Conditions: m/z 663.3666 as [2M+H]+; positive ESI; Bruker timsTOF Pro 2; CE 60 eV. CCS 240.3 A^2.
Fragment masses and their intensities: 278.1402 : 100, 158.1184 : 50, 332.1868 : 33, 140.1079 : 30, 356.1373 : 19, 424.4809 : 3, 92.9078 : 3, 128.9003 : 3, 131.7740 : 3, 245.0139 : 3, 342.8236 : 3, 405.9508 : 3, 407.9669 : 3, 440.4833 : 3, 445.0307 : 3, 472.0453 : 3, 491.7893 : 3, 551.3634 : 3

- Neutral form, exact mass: 331.1784
- What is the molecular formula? C19H25NO4
- Fragment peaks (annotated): 332.1868 C19H26NO4+; 278.1402 C15H20NO4+; 158.1184 C8H16NO2+; 140.1079 C8H14NO+
- Can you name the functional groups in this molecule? carboxylic acid; amide; benzene ring; piperidine
- Suggested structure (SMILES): O=C(O)CCC1CCCN(C(=O)c2ccccc2OCC2CC2)C1
